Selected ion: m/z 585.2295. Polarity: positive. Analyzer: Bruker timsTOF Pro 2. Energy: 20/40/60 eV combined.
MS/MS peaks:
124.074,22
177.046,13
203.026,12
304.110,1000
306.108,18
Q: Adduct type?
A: [2M+Na]+
Q: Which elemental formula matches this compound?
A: C13H19N3O2S
Q: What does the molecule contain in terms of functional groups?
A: alcohol; urea; thiazole
Q: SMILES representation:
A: O=C(NCC1(CO)CC1)NC(c1nccs1)C1CC1
